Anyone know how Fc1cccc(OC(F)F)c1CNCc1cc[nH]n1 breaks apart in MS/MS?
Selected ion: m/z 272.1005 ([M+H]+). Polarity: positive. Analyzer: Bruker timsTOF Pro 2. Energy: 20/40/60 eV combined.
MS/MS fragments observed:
ion 77.039: 6 [C6H5+]
ion 81.045: 38 [C4H5N2+]
ion 95.030: 2 [C6H4F+]
ion 97.045: 5 [C6H6F+]
ion 101.020: 11
ion 107.030: 7 [C7H4F+]
ion 109.045: 12 [C7H6F+]
ion 125.040: 31 [C7H6FO+]
ion 127.036: 85
ion 152.051: 6 [C8H7FNO+]
ion 175.037: 100 [C8H6F3O+]
ion 192.064: 33 [C8H9F3NO+]
ion 232.089: 6 [C12H11FN3O+]
ion 235.069: 4 [C12H9F2N2O+]
ion 272.101: 59 [C12H13F3N3O+]
